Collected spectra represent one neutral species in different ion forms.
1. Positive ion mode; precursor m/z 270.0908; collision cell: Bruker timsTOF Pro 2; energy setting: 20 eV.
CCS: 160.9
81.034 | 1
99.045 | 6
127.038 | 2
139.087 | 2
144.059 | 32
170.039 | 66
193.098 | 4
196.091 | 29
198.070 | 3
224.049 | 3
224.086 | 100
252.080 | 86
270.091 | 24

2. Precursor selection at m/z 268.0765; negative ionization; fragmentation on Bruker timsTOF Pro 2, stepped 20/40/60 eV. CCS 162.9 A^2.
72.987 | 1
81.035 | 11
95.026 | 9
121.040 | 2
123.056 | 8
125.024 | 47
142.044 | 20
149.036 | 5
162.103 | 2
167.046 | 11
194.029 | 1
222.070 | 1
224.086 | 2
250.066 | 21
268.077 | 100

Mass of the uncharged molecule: 269.0835 from 270.0908 as [M+H]+; 269.0838 from 268.0765 as [M-H]-.
1. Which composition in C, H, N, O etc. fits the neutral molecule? C11H15N3O3S
2. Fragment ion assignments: from the [M-H]- precursor, 250.066 C11H12N3O2S-; 142.044 C5H8N3S-; 125.024 C6H5O3-; 81.035 C5H5O-
3. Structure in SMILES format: CCCc1nnc(NC(=O)C2CCC2C(=O)O)s1
